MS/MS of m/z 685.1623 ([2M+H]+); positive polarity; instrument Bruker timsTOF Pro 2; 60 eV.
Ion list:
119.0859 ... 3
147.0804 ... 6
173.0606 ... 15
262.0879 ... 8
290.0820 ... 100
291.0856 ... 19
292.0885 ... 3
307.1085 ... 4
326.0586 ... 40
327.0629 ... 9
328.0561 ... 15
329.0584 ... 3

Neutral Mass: 342.0771
Formula: C18H15ClN2O3
Fragments: 326.0586 C18H13ClNO3+, 173.0606 C11H9O2+, 147.0804 C10H11O+
Groups: amide; benzene ring; furan; aryl chloride
Smiles: Cc1c(C(=O)Nc2cc(C(N)=O)ccc2Cl)oc2c(C)cccc12
Name: N-(5-carbamoyl-2-chlorophenyl)-3,7-dimethyl-1-benzofuran-2-carboxamide
